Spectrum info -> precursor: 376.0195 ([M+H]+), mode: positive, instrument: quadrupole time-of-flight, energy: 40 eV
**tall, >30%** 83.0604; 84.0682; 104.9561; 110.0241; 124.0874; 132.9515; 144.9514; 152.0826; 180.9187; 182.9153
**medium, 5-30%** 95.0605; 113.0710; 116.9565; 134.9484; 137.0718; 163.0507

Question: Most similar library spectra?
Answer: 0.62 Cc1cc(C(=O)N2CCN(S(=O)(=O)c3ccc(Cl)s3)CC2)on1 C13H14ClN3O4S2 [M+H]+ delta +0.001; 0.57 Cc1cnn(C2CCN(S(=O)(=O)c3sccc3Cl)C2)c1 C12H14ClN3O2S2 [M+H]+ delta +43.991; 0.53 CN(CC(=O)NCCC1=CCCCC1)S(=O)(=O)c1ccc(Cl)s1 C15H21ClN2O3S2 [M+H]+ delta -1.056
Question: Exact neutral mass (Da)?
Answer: 375.0114
Question: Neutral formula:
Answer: C13H14ClN3O4S2
Question: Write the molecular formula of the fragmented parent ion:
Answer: C13H15ClN3O4S2+
Question: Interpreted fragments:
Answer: 180.9187 C4H2ClO2S2+; 124.0874 C6H10N3+; 110.0241 C5H4NO2+
Question: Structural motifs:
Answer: amide, sulfonamide, piperazine, thiophene, aryl chloride
Question: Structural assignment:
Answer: Cc1cc(C(=O)N2CCN(S(=O)(=O)c3ccc(Cl)s3)CC2)no1
